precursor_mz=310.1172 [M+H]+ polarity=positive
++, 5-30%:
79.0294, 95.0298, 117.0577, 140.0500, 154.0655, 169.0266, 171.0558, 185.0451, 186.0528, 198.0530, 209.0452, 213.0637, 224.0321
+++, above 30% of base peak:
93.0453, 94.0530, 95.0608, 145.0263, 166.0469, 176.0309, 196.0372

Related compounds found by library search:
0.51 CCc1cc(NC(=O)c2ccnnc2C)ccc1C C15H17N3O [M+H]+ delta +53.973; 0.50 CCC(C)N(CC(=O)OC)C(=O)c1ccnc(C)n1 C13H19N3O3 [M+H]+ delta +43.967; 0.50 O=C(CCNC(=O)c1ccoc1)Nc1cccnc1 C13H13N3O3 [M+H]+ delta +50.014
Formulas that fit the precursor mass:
C10H12FN9O2 (+0.4 ppm), C10H20FN5OS2 (+1.9 ppm), C15H14F3N3O (+3.3 ppm), C10H17F2N5O2S (+9.1 ppm), C15H20NO4P (-9.9 ppm); 40 CHNOPSFCl formulas within 10 ppm
What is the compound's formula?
C15H14F3N3O
Main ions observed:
198.0530 C10H7F3N+; 196.0372 C10H5F3N+; 186.0528 C9H7F3N+; 176.0309 C10H4F2N+; 145.0263 C7H4F3+; 95.0608 C5H7N2+; 94.0530 C5H6N2+; 93.0453 C5H5N2+
Tentative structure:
CCN(C(=O)c1ccnc(C)n1)c1ccc(C(F)(F)F)cc1
Compound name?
N-ethyl-2-methyl-N-[4-(trifluoromethyl)phenyl]pyrimidine-4-carboxamide
Instrument:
Bruker timsTOF Pro 2
Collision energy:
60 eV
CCS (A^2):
170.1
